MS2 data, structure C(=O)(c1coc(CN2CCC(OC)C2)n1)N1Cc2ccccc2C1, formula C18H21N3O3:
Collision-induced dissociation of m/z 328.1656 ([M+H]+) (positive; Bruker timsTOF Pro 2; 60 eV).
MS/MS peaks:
114.0918 | 100 (C6H12NO+); 82.0659 | 72 (C5H8N+); 86.0607 | 25 (C4H8NO+); 84.0814 | 12 (C5H10N+); 85.0654 | 8 (C5H9O+)
